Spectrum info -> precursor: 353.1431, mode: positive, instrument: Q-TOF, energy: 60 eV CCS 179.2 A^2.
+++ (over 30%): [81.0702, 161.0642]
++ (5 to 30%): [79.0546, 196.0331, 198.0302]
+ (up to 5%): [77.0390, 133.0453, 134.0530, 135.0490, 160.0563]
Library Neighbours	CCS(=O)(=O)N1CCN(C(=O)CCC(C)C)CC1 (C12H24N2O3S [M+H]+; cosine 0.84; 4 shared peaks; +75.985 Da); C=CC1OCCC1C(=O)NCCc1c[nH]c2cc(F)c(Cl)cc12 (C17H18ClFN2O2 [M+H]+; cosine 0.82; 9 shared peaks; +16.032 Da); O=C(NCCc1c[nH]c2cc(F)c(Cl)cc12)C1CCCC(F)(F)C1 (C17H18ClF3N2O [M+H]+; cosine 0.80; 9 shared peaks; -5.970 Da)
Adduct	[M+H]+
Neutral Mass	352.1354
Formula	C18H22ClFN2O2
Groups	amide, methoxy, benzene ring, indole, aryl fluoride, aryl chloride
Smiles	c1c(Cl)c(F)cc2[nH]cc(CCNC(=O)C3CCCC(OC)C3)c12
